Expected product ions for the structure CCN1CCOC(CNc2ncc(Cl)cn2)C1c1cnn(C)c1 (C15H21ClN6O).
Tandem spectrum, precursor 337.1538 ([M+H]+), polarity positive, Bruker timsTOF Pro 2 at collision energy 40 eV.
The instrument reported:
72.0812 342
95.0607 293
109.0764 458
125.0712 999
142.0168 718
156.0327 73
167.1053 78
196.1447 277
